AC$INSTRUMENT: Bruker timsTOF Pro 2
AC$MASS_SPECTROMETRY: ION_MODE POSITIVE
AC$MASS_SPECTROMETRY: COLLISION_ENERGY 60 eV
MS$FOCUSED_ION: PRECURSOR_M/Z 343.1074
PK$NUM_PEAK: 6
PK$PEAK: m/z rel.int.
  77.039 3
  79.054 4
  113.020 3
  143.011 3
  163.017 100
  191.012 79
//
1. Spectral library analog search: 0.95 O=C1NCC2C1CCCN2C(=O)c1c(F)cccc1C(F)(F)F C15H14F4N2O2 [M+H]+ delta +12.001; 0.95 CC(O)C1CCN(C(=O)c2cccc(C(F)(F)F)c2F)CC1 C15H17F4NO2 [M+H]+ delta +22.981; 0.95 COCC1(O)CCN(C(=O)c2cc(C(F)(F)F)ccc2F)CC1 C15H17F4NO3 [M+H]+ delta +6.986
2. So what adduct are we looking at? [M+H]+
3. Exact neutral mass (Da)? 342.0991
4. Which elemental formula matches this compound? C16H14F4N2O2
5. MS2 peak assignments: 191.012 C8H3F4O+; 143.011 C7H2F3+; 77.039 C6H5+
6. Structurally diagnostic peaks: 77.039 = phenyl
7. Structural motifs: amide; benzene ring; trifluoromethyl; aryl fluoride
8. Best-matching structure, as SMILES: O=C(NCc1noc2c1CCCC2)c1cc(C(F)(F)F)ccc1F
